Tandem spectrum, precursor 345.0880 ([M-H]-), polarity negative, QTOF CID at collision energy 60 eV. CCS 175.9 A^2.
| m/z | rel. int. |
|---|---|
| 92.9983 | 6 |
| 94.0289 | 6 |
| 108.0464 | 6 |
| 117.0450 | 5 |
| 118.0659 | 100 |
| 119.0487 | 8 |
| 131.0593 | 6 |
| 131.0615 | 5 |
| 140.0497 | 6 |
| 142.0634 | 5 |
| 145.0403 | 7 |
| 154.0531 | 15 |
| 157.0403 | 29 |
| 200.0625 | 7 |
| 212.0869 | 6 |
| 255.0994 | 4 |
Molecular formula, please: C15H15ClN6O2
Functional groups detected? amide; benzene ring; aryl chloride
Structure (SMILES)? c1c(Cc2nn[nH]n2)cccc1NC(=O)CCc1c(C)noc1Cl
